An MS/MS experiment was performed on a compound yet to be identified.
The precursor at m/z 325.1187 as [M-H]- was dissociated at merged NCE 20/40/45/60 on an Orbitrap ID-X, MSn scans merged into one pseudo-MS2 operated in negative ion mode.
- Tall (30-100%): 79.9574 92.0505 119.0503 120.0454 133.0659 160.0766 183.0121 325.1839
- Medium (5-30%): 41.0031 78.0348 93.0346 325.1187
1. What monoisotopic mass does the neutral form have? 326.1267
2. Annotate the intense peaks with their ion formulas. 160.0766 C10H10NO-, 119.0503 C8H7O-, 92.0505 C6H6N-
3. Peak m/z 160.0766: C10H10NO-
4. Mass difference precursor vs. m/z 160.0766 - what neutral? C8H7NO3
5. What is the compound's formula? C18H18N2O4
6. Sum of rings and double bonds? 11
7. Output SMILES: COc1ccccc1CN(C(=O)c1cncc(C(=O)O)c1)C1CC1
